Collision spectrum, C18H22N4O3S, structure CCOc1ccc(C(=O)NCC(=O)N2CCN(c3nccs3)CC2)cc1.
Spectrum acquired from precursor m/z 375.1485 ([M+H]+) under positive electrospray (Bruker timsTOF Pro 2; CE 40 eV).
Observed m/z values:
mz,intensity
93.034,41
121.029,599
127.033,81
149.060,999
170.076,329
172.072,22
Ion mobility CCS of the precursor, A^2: 183.4
